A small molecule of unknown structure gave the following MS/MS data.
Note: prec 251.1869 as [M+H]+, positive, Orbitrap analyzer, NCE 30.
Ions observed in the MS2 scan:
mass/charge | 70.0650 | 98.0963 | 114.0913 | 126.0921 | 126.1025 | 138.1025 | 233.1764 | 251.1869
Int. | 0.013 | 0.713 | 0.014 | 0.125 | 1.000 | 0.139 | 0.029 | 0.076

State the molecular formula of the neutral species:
C13H22N4O
Putative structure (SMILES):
CC(C)c1cc(NC(=O)C2(C)CCCNC2)n[nH]1
